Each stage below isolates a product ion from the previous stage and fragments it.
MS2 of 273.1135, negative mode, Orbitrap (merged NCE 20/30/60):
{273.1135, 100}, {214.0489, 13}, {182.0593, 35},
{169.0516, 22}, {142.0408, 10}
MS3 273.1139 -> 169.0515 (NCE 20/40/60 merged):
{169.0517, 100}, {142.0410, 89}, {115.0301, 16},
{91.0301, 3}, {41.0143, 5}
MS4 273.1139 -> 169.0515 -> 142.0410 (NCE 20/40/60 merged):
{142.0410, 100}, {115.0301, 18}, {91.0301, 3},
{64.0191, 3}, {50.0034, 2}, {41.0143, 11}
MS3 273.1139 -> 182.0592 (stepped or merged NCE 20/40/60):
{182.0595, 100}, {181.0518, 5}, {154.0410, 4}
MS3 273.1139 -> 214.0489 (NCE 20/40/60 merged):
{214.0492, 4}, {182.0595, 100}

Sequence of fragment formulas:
C17H13N4- -(C8H8)-> C9H5N4- -(CHN)-> C8H4N3-
C17H13N4- -(C7H7)-> C10H6N4-
{"adduct": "[M-H]-", "formula": "C17H14N4", "smiles": "N#Cc1ccc2ncnc(NCCc3ccccc3)c2c1", "name": "Senexin A"}
